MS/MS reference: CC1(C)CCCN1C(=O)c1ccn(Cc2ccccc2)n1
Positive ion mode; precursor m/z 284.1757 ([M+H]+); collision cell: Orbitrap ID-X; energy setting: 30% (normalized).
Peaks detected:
55.0542: 11
83.0855: 11
91.0542: 100
185.0713: 26
202.0978: 18
214.0980: 7
284.1765: 22
